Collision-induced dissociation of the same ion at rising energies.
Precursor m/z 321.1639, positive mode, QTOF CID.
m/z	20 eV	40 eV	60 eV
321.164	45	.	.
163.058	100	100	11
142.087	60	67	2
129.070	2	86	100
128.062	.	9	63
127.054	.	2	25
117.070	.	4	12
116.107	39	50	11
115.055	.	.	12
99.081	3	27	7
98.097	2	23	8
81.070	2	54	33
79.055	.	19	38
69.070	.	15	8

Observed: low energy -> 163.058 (C10H11S+) base peak; high energy -> 129.070 (C10H9+) base peak.
- Which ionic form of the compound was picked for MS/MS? [M+H]+
- Top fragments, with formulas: 163.058 C10H11S+, 142.087 C7H12NO2+, 129.070 C10H9+, 128.062 C10H8+, 127.054 C10H7+, 117.070 C9H9+, 116.107 C6H14NO+, 115.055 C9H7+
- State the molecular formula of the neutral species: C17H24N2O2S
- Proposed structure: C1(CNC(=O)N2CCC(CO)CC2)SCCc2ccccc21
